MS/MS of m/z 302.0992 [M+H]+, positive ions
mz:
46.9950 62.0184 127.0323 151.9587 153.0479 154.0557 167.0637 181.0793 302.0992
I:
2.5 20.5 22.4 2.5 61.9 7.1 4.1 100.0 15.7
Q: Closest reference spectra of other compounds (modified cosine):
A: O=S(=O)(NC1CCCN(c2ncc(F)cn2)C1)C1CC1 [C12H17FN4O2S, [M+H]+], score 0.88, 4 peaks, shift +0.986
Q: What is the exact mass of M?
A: 301.0919
Q: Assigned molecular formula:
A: C12H19N3O2S2
Q: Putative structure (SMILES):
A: Cc1cnc(N2CCCC(NS(=O)(=O)C3CC3)C2)s1
Q: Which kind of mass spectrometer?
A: Orbitrap ID-X
Q: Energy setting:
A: NCE 45%
